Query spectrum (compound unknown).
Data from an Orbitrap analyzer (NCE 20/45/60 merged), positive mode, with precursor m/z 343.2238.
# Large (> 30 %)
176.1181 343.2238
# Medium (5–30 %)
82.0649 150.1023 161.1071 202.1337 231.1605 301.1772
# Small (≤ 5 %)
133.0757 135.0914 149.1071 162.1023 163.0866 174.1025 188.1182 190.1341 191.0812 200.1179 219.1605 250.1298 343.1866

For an [M+H]+ ion, the uncharged species has mass 343.2238 - 1.0073 = 342.2165 Da.
We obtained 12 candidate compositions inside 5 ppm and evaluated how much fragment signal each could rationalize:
C18H34N2S2 +0.5 ppm, 15%
C18H26N6O -0.8 ppm, 96%
C10H28ClFN10 -1.7 ppm, 10%
C17H30N2O5 +3.1 ppm, 9%
C15H27FN6O2 -4.2 ppm, 59%
The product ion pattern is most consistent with C18H26N6O (mass error -0.8 ppm, RDBE 9).
Breaking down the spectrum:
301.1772 C15H21N6O+, loss of propene (C3H6)
231.1605 C13H19N4+, loss of C5H8N2O
202.1337 C12H16N3+, loss of C6H11N3O
176.1181 C10H14N3+, loss of C8H13N3O
150.1023 C8H12N3+, loss of C10H15N3O
What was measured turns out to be Cc1nc2c(c(N3CCN(Cc4nc(C(C)C)no4)CC3)n1)CCC2, i.e. C18H26N6O.
